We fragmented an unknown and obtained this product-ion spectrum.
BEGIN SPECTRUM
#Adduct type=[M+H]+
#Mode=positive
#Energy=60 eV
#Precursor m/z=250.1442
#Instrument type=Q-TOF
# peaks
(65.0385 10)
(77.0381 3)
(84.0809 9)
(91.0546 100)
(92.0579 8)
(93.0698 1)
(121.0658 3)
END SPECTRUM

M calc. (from [M+H]+): 250.1442 - 1.0073 = 249.1369 Da
Elemental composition C14H19NO3 (+1.7 ppm, RDBE 6), picked from 8 formulas within 10 ppm.
Diagnostic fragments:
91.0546 C7H7+, loss of C7H13NO3; benzyl/tropylium
84.0809 C5H10N+, loss of C9H10O3; tetrahydropyridinium (piperidine type)
77.0381 C6H5+, loss of C8H15NO3; phenyl
65.0385 C5H5+, loss of C9H15NO3
The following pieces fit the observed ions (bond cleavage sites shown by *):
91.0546 *Cc1ccccc1*
84.0809 *C1CCCN(*)C1
77.0381 *c1ccccc1*
The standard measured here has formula C14H19NO3 and structure C1CCC(O)CN1C(=O)Cc1ccccc1OC.
